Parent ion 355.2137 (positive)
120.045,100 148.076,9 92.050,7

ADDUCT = [M+H]+
CANDIDATE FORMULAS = C15H29F3N4S (-0.2 ppm), C18H31N2O3P (-2.3 ppm), C20H26N4O2 (+2.4 ppm); 38 CHNOPSFCl formulas within 10 ppm
FORMULA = C20H26N4O2
PRECURSOR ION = C20H27N4O2+
FRAGMENTS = 148.076 C9H10NO+, 120.045 C7H6NO+, 92.050 C6H6N+
GROUPS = amide; pyrrolidine
SMILES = CCc1nnc(C23CCCC2CN(C(=O)c2cc[nH]c2C2CCC2)C3)o1
INSTRUMENT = Bruker timsTOF Pro 2
COLLISION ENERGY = 60 eV
CCS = 184.4
